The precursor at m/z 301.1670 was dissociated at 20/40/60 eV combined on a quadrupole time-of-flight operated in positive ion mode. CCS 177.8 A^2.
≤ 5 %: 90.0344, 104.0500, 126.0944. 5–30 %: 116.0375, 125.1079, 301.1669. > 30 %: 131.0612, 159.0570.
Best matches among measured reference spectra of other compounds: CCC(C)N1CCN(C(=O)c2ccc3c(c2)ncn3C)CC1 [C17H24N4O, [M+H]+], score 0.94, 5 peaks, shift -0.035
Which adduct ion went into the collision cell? [M+H]+
Formula: C16H20N4O2
Functional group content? amide; lactam; benzene ring; imidazole
Assigned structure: c1(C(=O)NC(C)CN2CCCC2=O)ccc2c(c1)ncn2C
